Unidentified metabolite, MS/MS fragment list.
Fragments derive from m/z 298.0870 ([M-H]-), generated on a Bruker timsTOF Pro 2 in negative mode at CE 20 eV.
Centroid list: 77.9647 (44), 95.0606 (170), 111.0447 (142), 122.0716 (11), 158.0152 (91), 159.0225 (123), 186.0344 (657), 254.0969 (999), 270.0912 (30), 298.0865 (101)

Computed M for [M-H]-: 298.0870 + 1.0073 = 299.0943
At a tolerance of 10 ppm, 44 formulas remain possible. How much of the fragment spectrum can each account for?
C10H11F2N7O2 +0.2 ppm, 98%
C12H17N3O4S +1.0 ppm, 100%
C11H15FN5O2P -1.5 ppm, 98%
C9H18FN3O5S -2.8 ppm, 96%
C7H18ClN7O2S +3.9 ppm, 100%
Parsimony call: C12H17N3O4S (+1.0 ppm, RDBE 6) beats C7H18ClN7O2S, which covers the fragments equally but needs more heteroatom kinds.
Fragment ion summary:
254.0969 C11H16N3O2S-, loss of carbon dioxide (CO2)
186.0344 C6H8N3O2S-, loss of C6H8O2
159.0225 C5H7N2O2S-, loss of C7H9NO2
158.0152 C5H6N2O2S-, loss of C7H10NO2
111.0447 C6H7O2-, loss of C6H9N3O2S
95.0606 C5H7N2-, loss of C7H9NO4S
77.9647 NO2S-, loss of C12H16N2O2
Conclusion: 2-[(3,5-dimethyl-1H-pyrazol-4-yl)sulfonyl]-2-azaspiro[3.3]heptane-1-carboxylic acid, C12H17N3O4S, Cc1n[nH]c(C)c1S(=O)(=O)N1CC2(CCC2)C1C(=O)O.
